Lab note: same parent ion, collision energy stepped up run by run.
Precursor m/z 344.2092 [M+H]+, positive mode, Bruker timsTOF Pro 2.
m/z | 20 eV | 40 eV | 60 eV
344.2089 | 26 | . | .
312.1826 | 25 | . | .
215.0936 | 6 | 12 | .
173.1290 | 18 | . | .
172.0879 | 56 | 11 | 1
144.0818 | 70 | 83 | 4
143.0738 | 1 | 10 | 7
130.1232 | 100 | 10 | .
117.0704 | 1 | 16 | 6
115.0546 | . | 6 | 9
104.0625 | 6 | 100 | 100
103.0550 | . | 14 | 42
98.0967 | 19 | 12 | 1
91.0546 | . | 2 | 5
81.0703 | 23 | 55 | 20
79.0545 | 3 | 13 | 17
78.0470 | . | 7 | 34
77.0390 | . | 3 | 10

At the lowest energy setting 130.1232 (C7H16NO+) is the base peak; at the highest, 104.0625 (C8H8+) is.
Q: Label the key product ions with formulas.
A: 312.1826 C17H22N5O+, 215.0936 C11H11N4O+, 173.1290 C8H17N2O2+, 172.0879 C10H10N3+, 130.1232 C7H16NO+, 104.0625 C8H8+, 103.0550 C8H7+, 98.0967 C6H12N+
Q: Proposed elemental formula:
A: C18H25N5O2
Q: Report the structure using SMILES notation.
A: COCC1(CNC(=O)NC(C)c2ccc(-n3ccnn3)cc2)CCC1
Q: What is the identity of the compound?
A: 3-{[1-(methoxymethyl)cyclobutyl]methyl}-1-{1-[4-(1H-1,2,3-triazol-1-yl)phenyl]ethyl}urea
